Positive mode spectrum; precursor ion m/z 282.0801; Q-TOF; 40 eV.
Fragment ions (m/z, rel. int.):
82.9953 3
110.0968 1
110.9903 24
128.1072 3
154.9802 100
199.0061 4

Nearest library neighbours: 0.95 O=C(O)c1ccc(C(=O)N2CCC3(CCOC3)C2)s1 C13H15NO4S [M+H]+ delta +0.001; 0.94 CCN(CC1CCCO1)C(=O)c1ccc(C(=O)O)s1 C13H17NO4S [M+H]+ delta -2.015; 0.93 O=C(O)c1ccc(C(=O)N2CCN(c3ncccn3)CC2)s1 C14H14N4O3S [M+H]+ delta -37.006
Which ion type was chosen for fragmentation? [M+H]+
Molecular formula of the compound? C13H15NO4S
What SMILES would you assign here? s1c(C(=O)O)ccc1C(=O)N1CCOC2CCCC21
